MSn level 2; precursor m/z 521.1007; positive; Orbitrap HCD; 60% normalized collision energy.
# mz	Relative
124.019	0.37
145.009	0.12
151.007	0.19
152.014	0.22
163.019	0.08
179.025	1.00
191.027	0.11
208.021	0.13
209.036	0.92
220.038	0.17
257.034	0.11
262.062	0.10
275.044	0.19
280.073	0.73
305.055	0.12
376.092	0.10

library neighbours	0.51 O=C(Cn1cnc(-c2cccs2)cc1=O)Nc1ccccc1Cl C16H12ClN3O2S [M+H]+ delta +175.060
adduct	[M+H]+
neutral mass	520.0937
formula	C21H18ClF5N4O4
class	Benzenoids > Benzene and substituted derivatives > Anilides
groups	amide, alcohol, benzene ring, trifluoromethyl, aryl fluoride, aryl chloride
smiles	CCn1c(CO)nn(-c2cc(OC(C)C(F)(F)F)c(C(=O)Nc3c(F)cccc3Cl)cc2F)c1=O
